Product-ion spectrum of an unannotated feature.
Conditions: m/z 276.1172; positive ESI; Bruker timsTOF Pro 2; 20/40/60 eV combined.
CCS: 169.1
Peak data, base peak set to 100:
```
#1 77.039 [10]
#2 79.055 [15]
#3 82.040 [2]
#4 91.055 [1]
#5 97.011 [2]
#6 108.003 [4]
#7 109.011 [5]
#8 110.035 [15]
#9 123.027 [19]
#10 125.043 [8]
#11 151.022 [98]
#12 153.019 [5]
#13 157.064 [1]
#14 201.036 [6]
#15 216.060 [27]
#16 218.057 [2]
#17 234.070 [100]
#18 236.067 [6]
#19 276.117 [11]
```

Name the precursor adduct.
[M+H]+
Neutral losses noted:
C3H6 (propene) to 234.070
Which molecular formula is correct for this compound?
C14H17N3OS
Tentative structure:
CSc1ccc(C(=O)Nc2ccnn2C(C)C)cc1
